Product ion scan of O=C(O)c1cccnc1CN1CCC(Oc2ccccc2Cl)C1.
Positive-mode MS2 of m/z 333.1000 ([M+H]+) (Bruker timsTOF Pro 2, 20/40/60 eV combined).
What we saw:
Major: 333.1007 [C17H18ClN2O3+] | Moderate: 80.0500 [C5H6N+], 82.0657 [C5H8N+], 92.0500 [C6H6N+], 93.0576 [C6H7N+], 108.0449 [C6H6NO+], 136.0396 [C7H6NO2+], 147.0556 [C8H7N2O+], 161.1076 [C10H13N2+], 165.0663 [C8H9N2O2+], 205.0975 [C11H13N2O2+], 210.0684 [C11H13ClNO+], 289.1107 [C16H18ClN2O+] | Minor: 83.0733 [C5H9N+], 120.0448 [C7H6NO+], 121.0764 [C7H9N2+]
Ion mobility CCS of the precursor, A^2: 172.8
